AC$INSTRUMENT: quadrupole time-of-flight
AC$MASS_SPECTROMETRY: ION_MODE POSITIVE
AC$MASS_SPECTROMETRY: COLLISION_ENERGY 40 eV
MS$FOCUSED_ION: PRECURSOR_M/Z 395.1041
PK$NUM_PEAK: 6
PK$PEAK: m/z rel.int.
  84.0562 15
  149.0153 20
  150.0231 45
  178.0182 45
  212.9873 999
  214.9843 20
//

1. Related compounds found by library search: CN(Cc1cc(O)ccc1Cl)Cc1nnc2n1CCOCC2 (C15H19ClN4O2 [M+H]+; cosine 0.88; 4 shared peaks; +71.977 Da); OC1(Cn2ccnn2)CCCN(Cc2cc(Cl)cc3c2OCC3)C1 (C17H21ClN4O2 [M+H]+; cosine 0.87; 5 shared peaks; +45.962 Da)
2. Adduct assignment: [M+H]+
3. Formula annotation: C18H20Cl2N4O2
4. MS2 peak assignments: 212.9873 C10H7Cl2O+, 150.0231 C9H7Cl+
5. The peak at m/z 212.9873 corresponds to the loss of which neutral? C8H14N4O
6. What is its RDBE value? 10
7. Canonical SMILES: COC1CC(c2nncn2C)N(CC2=Cc3cc(Cl)cc(Cl)c3OC2)C1
